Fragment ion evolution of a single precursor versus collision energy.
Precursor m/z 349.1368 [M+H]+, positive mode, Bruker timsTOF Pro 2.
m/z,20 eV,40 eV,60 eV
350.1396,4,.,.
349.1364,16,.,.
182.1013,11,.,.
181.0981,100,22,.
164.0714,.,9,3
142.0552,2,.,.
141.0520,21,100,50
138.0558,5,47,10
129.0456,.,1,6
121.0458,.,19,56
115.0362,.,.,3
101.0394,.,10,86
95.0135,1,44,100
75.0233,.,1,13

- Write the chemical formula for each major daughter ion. 141.0520 C8H7F2+, 75.0233 C6H3+
- Proposed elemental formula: C18H18F2N2O3
- SMILES: CC(C(=O)N1CCN(C(=O)c2ccco2)CC1)c1c(F)cccc1F
